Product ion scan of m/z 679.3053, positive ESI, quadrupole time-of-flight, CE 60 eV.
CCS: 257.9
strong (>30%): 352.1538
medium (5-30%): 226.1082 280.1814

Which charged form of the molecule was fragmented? [2M+Na]+. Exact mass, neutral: 328.1587. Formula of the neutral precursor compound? C19H21FN2O2.
